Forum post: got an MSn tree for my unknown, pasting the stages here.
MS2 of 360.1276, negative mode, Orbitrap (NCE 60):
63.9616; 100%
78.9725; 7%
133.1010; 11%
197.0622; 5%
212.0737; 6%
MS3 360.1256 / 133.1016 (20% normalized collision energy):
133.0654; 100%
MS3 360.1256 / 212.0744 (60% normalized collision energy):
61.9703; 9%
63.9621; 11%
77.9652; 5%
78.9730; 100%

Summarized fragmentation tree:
C19H22NO4S-, minus C9H9NO4S gives C10H13-
C19H22NO4S-, minus C9H8O2 gives C10H14NO2S-
By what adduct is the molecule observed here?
[M-H]-
Write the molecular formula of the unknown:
C19H23NO4S
Deduced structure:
Cc1cc(C)c(C)c(S(=O)(=O)NC(Cc2ccccc2)C(=O)O)c1C
